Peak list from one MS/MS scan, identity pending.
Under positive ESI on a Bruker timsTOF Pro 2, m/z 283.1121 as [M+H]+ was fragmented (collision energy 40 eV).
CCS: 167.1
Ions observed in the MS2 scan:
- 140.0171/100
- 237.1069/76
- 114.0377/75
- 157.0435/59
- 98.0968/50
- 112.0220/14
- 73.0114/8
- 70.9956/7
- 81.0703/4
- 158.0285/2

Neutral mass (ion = [M+H]+): 283.1121 - 1.0073 = 282.1048 Da.
10 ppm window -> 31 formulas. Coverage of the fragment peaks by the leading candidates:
C10H19FN2O4S -0.5 ppm, 56%
C13H18N2O3S +3.6 ppm, 99%
C8H19ClN6OS +6.6 ppm, 56%
C7H19N6O2PS +7.2 ppm, 81%
C8H16F2N6OS -9.3 ppm, 99%
Result: C13H18N2O3S (+3.6 ppm, RDBE 6). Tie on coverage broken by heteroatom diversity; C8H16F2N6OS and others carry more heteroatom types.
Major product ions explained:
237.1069 C12H17N2OS+, loss of formic acid (or H2O + CO) (CH2O2)
157.0435 C6H9N2OS+, loss of C7H10O2
140.0171 C6H6NOS+, loss of C7H13NO2
114.0377 C5H8NS+, loss of C8H11NO3
112.0220 C5H6NS+, loss of C8H13NO3
98.0968 C6H12N+, loss of C7H7NO3S
81.0703 C6H9+, loss of C7H10N2O3S
Fragment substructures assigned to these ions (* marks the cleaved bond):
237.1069 *C1(NC(=O)c2sc(C)nc2C)CCCCC1
157.0435 *NC(=O)c1sc(C)nc1C
140.0171 *C(=O)c1sc(C)nc1C
114.0377 *c1sc(C)nc1C
Best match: Cc1nc(C)c(C(=O)NC2(C(=O)O)CCCCC2)s1 [C13H18N2O3S]
